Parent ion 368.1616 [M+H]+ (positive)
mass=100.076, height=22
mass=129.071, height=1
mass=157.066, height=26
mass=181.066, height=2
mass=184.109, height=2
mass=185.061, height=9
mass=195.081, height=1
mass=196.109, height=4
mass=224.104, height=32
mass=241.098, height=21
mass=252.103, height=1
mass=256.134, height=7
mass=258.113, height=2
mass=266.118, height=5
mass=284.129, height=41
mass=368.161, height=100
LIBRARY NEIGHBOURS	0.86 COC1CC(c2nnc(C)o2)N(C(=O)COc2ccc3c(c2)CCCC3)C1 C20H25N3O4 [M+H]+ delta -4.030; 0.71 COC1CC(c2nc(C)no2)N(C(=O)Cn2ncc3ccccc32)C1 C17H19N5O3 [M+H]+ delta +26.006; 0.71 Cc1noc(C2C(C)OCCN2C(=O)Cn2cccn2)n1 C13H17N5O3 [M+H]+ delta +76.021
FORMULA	C20H21N3O4
PRECURSOR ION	C20H22N3O4+
SMILES	COC1CC(c2nnc(C)o2)N(C(=O)COc2ccc3ccccc3c2)C1
NAME	1-[(2R,4R)-4-methoxy-2-(5-methyl-1,3,4-oxadiazol-2-yl)pyrrolidin-1-yl]-2-(naphthalen-2-yloxy)ethan-1-one
INSTRUMENT	Bruker timsTOF Pro 2
COLLISION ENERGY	20 eV
CCS	261.1
